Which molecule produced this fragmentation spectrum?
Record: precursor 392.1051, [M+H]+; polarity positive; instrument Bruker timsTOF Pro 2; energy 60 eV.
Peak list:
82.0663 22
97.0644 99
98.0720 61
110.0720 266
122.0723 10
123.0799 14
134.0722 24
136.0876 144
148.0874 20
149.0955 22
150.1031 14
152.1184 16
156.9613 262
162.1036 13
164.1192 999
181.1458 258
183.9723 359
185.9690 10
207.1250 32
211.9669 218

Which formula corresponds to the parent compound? C18H19Cl2N5O
Which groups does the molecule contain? amide; benzene ring; indole; piperidine; aryl chloride
Please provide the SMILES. [nH]1c(C(=O)N2CCC(Cc3nncn3C)CC2)c(Cl)c2cc(Cl)ccc12
